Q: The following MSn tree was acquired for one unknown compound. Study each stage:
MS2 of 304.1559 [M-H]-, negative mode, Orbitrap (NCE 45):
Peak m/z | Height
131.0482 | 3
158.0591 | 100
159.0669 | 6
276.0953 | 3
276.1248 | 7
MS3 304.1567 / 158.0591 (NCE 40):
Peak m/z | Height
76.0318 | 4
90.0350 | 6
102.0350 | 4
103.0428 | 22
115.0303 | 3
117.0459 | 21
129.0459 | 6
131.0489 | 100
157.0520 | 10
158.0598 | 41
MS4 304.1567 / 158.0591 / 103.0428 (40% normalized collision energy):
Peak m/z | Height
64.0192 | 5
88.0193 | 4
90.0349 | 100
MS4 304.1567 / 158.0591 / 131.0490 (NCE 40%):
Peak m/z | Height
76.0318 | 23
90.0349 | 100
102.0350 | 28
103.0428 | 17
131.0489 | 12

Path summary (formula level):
C18H18N5-, minus C10H12N gives C8H6N4-, minus CHN3 gives C7H5N-
C18H18N5-, minus C10H12N gives C8H6N4-, minus CHN gives C7H5N3-
- Best-fit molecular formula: C18H19N5
- Which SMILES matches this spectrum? c1cc(NCc2ccc(C3CCC3)nc2)cc(-c2ncn[nH]2)c1
